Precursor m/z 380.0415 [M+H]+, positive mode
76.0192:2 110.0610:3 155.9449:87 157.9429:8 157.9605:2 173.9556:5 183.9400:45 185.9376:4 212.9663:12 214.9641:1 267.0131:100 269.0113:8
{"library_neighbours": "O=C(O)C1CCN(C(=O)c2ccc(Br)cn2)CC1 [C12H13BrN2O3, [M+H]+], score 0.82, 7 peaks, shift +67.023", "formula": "C16H15BrFN3O2", "fragments": "267.0131 C11H12BrN2O+; 212.9663 C7H6BrN2O+; 155.9449 C5H3BrN+", "smiles": "O=C(c1ncccc1Br)N1CCCC(Oc2ncccc2F)C1", "instrument": "Bruker timsTOF Pro 2", "collision_energy": "stepped 20/40/60 eV", "ccs": "169.9"}
